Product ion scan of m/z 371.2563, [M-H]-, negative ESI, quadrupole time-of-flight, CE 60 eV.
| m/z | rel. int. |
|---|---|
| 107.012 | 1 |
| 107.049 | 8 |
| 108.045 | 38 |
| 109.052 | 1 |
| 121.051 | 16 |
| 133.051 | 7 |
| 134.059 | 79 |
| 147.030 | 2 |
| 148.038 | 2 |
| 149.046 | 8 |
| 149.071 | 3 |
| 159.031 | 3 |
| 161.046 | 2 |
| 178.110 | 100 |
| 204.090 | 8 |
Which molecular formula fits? C20H32N6O. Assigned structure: CC(C)C1N(C(=O)Nc2cnc(N3CCNCC3)nc2)CC12CCCCC2.
